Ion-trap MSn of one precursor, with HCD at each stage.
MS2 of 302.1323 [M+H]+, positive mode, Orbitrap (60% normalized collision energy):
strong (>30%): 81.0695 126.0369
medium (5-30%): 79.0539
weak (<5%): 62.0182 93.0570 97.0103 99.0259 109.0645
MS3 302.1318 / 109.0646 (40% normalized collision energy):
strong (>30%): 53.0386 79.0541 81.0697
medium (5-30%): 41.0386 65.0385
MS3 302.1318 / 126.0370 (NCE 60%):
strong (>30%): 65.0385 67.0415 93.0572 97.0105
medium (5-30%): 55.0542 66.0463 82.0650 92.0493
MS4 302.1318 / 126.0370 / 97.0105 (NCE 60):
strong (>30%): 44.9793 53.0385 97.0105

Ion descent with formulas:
C16H20N3OS+, minus C9H11N3S gives C7H9O+
C16H20N3OS+, minus C10H12N2O gives C6H8NS+, minus CH3N gives C5H5S+
formula	C16H19N3OS
smiles	O=C(NCC(c1ccsc1)n1cccn1)C1CC=CCC1
